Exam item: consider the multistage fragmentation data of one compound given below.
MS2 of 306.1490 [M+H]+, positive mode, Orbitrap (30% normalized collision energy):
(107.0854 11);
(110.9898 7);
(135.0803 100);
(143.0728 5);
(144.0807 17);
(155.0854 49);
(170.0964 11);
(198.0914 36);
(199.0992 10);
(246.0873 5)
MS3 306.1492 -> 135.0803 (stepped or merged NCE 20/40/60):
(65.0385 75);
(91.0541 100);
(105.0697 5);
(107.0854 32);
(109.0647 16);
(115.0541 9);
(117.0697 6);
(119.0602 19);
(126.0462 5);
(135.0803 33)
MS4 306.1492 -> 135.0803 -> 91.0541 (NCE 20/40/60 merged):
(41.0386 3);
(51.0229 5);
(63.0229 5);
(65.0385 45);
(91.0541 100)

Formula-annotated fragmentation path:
C20H20NO2+ -(C11H9NO)-> C9H11O+ -(C2H4O)-> C7H7+
formula: C20H19NO2
smiles: O=C(Nc1cccc2ccccc12)C(C)Oc1ccc(C)cc1
